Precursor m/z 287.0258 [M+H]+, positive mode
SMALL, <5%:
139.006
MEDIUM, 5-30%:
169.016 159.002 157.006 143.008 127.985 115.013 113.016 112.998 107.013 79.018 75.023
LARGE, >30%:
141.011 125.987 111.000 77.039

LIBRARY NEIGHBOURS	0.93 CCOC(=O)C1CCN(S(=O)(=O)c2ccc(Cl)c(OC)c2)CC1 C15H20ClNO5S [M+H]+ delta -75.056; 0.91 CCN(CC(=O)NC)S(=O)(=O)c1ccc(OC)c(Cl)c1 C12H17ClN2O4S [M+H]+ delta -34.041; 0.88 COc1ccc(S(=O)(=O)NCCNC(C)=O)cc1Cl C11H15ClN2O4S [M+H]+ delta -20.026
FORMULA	C11H11ClN2O3S
FRAGMENTS	141.011 C7H6ClO+, 125.987 C4H2N2OS+, 77.039 C6H5+, 75.023 C6H3+
SMILES	COc1cc(S(=O)(=O)n2ccc(C)n2)ccc1Cl
INSTRUMENT	Bruker timsTOF Pro 2
COLLISION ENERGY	40 eV
CCS	159.8
